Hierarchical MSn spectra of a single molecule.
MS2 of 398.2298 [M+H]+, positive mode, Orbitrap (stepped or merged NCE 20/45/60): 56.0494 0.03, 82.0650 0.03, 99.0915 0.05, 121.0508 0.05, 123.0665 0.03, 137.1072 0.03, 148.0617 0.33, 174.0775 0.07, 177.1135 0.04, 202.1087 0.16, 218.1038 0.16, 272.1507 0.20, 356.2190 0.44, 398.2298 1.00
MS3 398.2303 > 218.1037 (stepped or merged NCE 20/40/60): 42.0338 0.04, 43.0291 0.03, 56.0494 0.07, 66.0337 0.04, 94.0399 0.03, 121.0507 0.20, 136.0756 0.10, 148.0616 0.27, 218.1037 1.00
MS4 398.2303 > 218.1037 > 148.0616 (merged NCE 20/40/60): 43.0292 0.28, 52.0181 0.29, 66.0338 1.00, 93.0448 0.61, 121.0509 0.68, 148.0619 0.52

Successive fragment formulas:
C20H28N7O2+ -(C10H16N2O)-> C10H12N5O+ -(C4H6O)-> C6H6N5+
Q: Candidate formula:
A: C20H27N7O2
Q: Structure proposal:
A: CC(=O)N1CCN(CC#CCOC2CCN(c3ccc4nncn4n3)CC2)CC1
